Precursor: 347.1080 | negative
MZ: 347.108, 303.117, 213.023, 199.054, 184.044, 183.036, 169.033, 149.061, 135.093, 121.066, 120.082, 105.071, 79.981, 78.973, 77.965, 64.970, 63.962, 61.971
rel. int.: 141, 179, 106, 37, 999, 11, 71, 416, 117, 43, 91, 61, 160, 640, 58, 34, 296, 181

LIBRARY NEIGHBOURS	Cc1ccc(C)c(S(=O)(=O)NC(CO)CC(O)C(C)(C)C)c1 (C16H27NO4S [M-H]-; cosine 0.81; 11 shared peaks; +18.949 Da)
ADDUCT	[M-H]-
CANDIDATE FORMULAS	C17H26ClFS2 (+1.2 ppm), C14H18F6O3 (-2.1 ppm), C22H17FO3 (-2.6 ppm), C17H20N2O4S (+2.6 ppm); 47 CHNOPSFCl formulas within 5 ppm
FORMULA	C17H20N2O4S
PRECURSOR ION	C17H19N2O4S-
FRAGMENTS	184.044 C8H10NO2S-; 149.061 C9H9O2-; 78.973 HNO2S-; 63.962 O2S-; 61.971 NOS-
GROUPS	carboxylic acid; sulfonamide; benzene ring; pyridine
SMILES	CCc1cccnc1CNS(=O)(=O)c1cc(C(=O)O)cc(C)c1C
INSTRUMENT	Orbitrap ID-X, MSn scans merged into one pseudo-MS2
COLLISION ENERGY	stepped or merged NCE 20/30/40/60
